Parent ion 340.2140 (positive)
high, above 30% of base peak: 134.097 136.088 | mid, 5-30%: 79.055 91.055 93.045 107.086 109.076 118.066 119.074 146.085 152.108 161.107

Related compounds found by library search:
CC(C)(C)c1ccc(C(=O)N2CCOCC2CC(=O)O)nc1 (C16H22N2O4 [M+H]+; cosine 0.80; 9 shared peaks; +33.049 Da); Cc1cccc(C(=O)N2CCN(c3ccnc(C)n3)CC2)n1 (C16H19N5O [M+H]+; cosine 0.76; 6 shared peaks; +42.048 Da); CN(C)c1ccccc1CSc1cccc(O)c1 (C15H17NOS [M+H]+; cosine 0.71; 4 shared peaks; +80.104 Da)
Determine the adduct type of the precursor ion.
[M+H]+
Which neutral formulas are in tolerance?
C16H34FNOS2 (+0.4 ppm), C19H25N5O (+2.4 ppm), C18H29NO5 (+6.3 ppm), C16H31F2NO2S (+7.0 ppm), C16H35ClNO2P (-7.9 ppm); 21 CHNOPSFCl formulas within 10 ppm
MolecularFormula:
C19H25N5O
Q: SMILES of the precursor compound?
Cc1nccnc1N1CCN(C(=O)c2ccc(C(C)(C)C)cn2)CC1
MS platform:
Bruker timsTOF Pro 2
Energy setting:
60 eV
Collision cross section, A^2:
185.5
